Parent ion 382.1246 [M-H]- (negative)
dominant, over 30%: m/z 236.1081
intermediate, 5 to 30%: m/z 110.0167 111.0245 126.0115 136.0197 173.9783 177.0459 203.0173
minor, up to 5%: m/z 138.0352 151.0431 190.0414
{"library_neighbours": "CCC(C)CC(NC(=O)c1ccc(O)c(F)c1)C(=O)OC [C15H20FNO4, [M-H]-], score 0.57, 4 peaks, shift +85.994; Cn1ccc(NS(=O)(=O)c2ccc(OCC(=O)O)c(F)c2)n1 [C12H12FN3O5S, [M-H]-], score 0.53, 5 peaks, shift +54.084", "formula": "C17H22FN3O4S", "smiles": "CCOc1ccc(S(=O)(=O)Nc2cnn(CC3CCOCC3)c2)cc1F", "instrument": "Orbitrap ID-X", "collision_energy": "NCE 60%"}
